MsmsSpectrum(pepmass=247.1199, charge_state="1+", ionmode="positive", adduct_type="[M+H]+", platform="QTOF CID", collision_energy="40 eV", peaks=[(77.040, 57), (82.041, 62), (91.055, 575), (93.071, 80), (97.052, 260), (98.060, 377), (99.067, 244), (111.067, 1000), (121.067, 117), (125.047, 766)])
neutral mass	246.1117
formula	C12H14N4O2
precursor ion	C12H15N4O2+
fragments	125.047 C4H5N4O+; 121.067 C8H9O+; 111.067 C4H7N4+; 99.067 C3H7N4+; 97.052 C3H5N4+; 93.071 C7H9+; 91.055 C7H7+; 82.041 C3H4N3+
name	N-(4-methyl-4H-1,2,4-triazol-3-yl)-2-(4-methylphenoxy)acetamide
smiles	Cc1ccc(OCC(=O)Nc2nncn2C)cc1
